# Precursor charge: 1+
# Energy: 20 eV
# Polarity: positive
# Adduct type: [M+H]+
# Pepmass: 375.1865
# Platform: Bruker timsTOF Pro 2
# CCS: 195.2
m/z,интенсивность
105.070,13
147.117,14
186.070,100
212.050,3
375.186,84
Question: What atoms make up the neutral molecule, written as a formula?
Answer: C19H26N4O2S
Question: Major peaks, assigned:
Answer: 186.070 C7H12N3OS+, 147.117 C11H15+, 105.070 C8H9+
Question: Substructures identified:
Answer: urea; benzene ring
Question: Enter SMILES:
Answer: CC(C)Cc1ccccc1CNC(=O)Nc1nnc(C2CCOCC2)s1
Question: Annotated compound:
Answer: 1-{[2-(2-methylpropyl)phenyl]methyl}-3-[5-(oxan-4-yl)-1,3,4-thiadiazol-2-yl]urea
